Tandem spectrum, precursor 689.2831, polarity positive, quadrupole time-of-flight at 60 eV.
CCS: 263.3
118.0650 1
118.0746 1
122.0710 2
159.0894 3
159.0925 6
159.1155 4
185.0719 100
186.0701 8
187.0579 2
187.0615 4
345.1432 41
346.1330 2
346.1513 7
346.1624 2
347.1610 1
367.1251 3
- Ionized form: [2M+H]+
- Formula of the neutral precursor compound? C19H16N6O
- Fragmentation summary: 345.1432 C19H17N6O+, 185.0719 C11H9N2O+, 159.0925 C10H11N2+
- double_bond_equivalents: 15
- Predicted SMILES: Cc1c(C(=O)Nc2cccc(-c3nnc[nH]3)c2)cnn1-c1ccccc1
